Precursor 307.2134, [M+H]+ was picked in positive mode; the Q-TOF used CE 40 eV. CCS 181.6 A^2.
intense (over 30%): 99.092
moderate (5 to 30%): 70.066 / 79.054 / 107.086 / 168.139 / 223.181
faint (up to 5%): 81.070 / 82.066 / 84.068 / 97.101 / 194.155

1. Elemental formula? C16H26N4O2
2. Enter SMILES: Cc1nnc(CN2CCN(C(=O)CCC3CCCC3)CC2)o1
